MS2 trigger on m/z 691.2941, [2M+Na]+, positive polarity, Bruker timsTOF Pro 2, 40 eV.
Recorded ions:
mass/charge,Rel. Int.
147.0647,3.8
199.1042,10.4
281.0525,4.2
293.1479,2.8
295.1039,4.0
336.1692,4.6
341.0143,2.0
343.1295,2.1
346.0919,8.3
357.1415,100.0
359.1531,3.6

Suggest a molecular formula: C17H22N2O5
Annotated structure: COc1ccc2c(c1)OCCN(C(=O)C1CN(C(C)=O)CCO1)C2
Can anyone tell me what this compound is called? 1-[2-(8-methoxy-2,3,4,5-tetrahydro-1,4-benzoxazepine-4-carbonyl)morpholin-4-yl]ethan-1-one
